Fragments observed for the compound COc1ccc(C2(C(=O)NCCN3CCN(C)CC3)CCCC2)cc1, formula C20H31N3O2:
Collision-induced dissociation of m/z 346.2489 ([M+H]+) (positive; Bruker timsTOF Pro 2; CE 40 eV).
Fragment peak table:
72.0448	7
121.0652	31
127.1234	3
138.0919	7
175.1123	100
246.1497	50
Collision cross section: 188.2
